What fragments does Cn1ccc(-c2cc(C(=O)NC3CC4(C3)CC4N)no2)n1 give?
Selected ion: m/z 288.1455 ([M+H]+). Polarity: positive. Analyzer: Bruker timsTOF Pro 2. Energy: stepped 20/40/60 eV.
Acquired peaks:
<peak_mz>109.041 259.119 215.094 288.146 96.082 176.047 241.110 233.104</peak_mz>
<i>999 510 444 443 394 233 224 165</i>
